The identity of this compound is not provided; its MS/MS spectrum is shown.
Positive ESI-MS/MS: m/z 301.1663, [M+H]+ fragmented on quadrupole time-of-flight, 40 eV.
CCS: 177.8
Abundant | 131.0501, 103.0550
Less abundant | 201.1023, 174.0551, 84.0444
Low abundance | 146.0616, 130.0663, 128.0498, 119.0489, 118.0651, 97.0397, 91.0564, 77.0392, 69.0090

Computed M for [M+H]+: 301.1663 - 1.0073 = 300.1590
A 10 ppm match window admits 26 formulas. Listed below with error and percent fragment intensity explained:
C9H20N10S -1.0 ppm, 84%
C16H20N4O2 +1.3 ppm, 99%
C11H21ClN8 +4.2 ppm, 89%
C9H17FN10O +6.5 ppm, 99%
C14H19F3N4 +9.5 ppm, 89%
Coverage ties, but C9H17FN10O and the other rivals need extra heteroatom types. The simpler C16H20N4O2 is right (+1.3 ppm; RDBE 9).
So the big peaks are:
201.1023 C12H13N2O+, loss of C4H8N2O
131.0501 C9H7O+, loss of C7H14N4O
103.0550 C8H7+, loss of C8H14N4O2
84.0444 C4H6NO+, loss of C12H15N3O
77.0392 C6H5+, loss of C10H16N4O2; phenyl
69.0090 C2HN2O+, loss of C14H20N2O
Substructure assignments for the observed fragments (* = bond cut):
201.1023 *CCc1ccc(-c2nc(CC)no2)cc1
103.0550 *CCc1ccc(*)cc1
84.0444 *C(=O)N1CCC1
77.0392 *c1ccc(*)cc1
Answer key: N-{2-[4-(3-ethyl-1,2,4-oxadiazol-5-yl)phenyl]ethyl}azetidine-1-carboxamide (C16H20N4O2); SMILES CCc1noc(-c2ccc(CCNC(=O)N3CCC3)cc2)n1
